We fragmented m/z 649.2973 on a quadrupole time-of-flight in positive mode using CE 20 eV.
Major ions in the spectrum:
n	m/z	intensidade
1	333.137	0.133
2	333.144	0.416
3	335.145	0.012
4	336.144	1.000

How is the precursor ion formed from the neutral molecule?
[2M+Na]+
Deduce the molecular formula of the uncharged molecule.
C16H19N5O2
